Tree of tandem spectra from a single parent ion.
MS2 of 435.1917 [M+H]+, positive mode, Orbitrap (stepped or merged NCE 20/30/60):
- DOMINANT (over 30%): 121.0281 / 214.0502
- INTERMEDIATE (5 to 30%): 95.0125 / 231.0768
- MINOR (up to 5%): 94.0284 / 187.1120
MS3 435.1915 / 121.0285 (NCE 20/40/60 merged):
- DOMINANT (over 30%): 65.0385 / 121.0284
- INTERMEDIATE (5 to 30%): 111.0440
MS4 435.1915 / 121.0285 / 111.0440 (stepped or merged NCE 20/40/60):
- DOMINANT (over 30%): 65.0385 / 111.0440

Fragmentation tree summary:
C25H27N2O5+, minus C18H22N2O3 gives C7H5O2+
FORMULA	C25H26N2O5
CLASS	Benzenoids > Benzene and substituted derivatives > Anilides
NAME	JW 55
SMILES	N(C(=O)c1ccco1)c1ccc(C(=O)NCC2(c3ccc(OC)cc3)CCOCC2)cc1
